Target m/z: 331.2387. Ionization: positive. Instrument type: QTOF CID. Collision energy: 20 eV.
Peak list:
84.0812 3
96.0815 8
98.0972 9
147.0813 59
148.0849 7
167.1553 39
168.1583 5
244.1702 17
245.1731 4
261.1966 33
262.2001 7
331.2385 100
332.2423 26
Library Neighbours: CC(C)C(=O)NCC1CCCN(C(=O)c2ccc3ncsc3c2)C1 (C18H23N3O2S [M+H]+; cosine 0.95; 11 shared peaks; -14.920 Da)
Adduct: [M+H]+
Formula: C20H30N2O2
Precursor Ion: C20H31N2O2+
Smiles: CC(C)C(=O)NCC1CCCN(C(=O)c2ccc(C(C)C)cc2)C1
Name: 2-methyl-N-({1-[4-(propan-2-yl)benzoyl]piperidin-3-yl}methyl)propanamide
